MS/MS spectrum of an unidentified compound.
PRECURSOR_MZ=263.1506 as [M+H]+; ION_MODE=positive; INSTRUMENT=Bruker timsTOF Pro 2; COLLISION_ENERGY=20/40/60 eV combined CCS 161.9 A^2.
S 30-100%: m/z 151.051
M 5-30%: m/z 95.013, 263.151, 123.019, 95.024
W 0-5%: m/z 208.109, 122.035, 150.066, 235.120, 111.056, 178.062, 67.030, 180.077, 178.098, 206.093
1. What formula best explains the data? C13H18N4O2
2. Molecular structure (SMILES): O=C(c1ccc(=O)n(CC)n1)N(CC)CC(C)C#N
